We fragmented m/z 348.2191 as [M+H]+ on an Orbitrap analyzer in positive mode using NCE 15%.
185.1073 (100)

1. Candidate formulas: C21H25N5 (+2.4 ppm), C13H26F5N5 (+2.8 ppm), C13H29N7O2S (+4.3 ppm); 10 CHNOPSFCl formulas within 5 ppm
2. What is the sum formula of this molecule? C21H25N5
3. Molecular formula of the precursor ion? C21H26N5+
4. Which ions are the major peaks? 185.1073 C12H13N2+
5. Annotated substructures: tertiary amine, benzene ring, pyridine, piperazine, pyrazole
6. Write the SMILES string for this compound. Cc1nn(-c2ccccc2)c(C)c1CN1CCN(c2ccccn2)CC1
7. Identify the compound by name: 1-[(3,5-DIMETHYL-1-PHENYL-1H-PYRAZOL-4-YL)METHYL]-4-(PYRIDIN-2-YL)PIPERAZINE
